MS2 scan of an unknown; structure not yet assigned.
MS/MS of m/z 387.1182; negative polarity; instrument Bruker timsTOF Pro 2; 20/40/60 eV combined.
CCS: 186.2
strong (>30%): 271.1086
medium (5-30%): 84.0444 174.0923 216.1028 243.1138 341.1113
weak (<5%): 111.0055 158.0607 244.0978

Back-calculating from [M+HCOO]-, 387.1182 - 44.9982 yields a neutral mass of 342.1200 Da.
Of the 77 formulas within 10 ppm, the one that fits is C16H17F3N2O3 (+2.5 ppm, RDBE 8).
Peak-by-peak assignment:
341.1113 C16H16F3N2O3-, loss of formic acid from the adduct (CH2O2)
271.1086 C15H15N2O3-, loss of C2H3F3O2
243.1138 C14H15N2O2-, loss of C3H3F3O3
216.1028 C13H14NO2-, loss of C4H4F3NO3
174.0923 C11H12NO-, loss of C6H6F3NO4
84.0444 C4H6NO-, loss of C13H12F3NO4
Matched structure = 1-({4-[3-hydroxy-3-(trifluoromethyl)azetidine-1-carbonyl]phenyl}methyl)pyrrolidin-2-one, C16H17F3N2O3, O=C1CCCN1Cc1ccc(C(=O)N2CC(O)(C(F)(F)F)C2)cc1
